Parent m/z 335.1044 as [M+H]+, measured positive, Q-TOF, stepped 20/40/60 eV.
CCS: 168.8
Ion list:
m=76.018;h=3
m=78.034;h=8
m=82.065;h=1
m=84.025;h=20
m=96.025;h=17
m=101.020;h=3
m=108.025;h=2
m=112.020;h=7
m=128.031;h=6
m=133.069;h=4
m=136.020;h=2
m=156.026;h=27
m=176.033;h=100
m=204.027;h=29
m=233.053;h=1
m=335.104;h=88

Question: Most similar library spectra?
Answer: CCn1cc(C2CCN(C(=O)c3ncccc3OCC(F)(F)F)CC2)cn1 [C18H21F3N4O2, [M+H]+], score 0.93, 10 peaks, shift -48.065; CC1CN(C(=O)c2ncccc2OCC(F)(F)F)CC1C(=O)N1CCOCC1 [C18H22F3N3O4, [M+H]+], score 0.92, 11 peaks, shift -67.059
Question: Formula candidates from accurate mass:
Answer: C17H19O5P (+0.3 ppm), C14H17F3N2O2S (+2.5 ppm), C14H20FO6P (-3.1 ppm), C16H15F5O2 (-6.3 ppm), C12H11FN8O3 (+9.9 ppm); 92 CHNOPSFCl formulas within 10 ppm
Question: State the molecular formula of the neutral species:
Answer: C14H17F3N2O2S
Question: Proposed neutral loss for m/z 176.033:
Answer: C7H13NOS
Question: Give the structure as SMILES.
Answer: CSCC1CCN(C(=O)c2ncccc2OCC(F)(F)F)C1
